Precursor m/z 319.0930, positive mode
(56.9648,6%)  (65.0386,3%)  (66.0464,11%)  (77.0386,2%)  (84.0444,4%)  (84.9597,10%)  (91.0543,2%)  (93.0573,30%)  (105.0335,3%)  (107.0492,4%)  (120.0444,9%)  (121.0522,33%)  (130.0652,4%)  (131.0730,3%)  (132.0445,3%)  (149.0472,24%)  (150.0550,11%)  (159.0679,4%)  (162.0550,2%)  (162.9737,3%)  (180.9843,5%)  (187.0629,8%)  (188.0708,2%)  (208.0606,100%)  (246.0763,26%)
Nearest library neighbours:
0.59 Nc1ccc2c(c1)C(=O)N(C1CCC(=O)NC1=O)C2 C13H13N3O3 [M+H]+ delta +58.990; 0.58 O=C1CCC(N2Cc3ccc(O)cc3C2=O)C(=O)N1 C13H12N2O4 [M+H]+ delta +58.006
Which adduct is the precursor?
[M+H]+
Formula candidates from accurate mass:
C15H20ClFO2S (+0.2 ppm), C13H14ClF3N4 (-0.6 ppm), C15H14N2O6 (+1.7 ppm), C11H18F4N2S2 (+3.0 ppm), C10H15ClN6O4 (+4.4 ppm); 36 CHNOPSFCl formulas within 5 ppm
Formula:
C15H14N2O6
Which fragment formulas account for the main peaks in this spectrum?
246.0763 C13H12NO4+, 208.0606 C10H10NO4+, 187.0629 C11H9NO2+, 150.0550 C8H8NO2+, 149.0472 C8H7NO2+, 121.0522 C7H7NO+, 120.0444 C7H6NO+, 66.0464 C5H6+
Please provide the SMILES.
O=C(O)COc1cccc2c1CN(C1CCC(=O)NC1=O)C2=O
Instrument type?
Orbitrap ID-X, MSn scans merged into one pseudo-MS2
Collision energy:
NCE 20/30/40/60 merged
